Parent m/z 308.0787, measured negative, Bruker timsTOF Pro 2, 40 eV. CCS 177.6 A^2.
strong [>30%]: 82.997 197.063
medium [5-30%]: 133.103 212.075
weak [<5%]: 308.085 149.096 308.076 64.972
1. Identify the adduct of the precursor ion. [M-H]-
2. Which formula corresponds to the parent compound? C15H19NO2S2
3. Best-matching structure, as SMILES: CC(C)(C)c1ccc(S(=O)(=O)NCc2cccs2)cc1
4. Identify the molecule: 4-tert-butyl-N-[(thiophen-2-yl)methyl]benzene-1-sulfonamide
